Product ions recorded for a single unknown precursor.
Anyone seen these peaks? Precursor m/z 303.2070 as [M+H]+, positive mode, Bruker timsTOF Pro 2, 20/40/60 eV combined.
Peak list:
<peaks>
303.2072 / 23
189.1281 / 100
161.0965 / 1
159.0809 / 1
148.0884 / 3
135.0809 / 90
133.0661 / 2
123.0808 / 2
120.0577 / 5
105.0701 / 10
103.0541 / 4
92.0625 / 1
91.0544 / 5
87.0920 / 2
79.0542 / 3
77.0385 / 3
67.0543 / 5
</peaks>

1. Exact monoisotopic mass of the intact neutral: 302.1994
2. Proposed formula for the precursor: C18H27N2O2+
3. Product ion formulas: 189.1281 C13H17O+, 135.0809 C9H11O+, 105.0701 C8H9+
4. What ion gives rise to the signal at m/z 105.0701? C8H9+
5. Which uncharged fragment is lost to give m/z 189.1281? C5H10N2O
6. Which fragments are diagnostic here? 77.0385 = phenyl
7. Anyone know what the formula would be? C18H26N2O2
8. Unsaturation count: 7
9. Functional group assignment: amide, methoxy, primary amine, benzene ring, pyrrolidine
10. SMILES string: COc1cc(C2(C(=O)N3CCC(N)C3)CCCC2)ccc1C
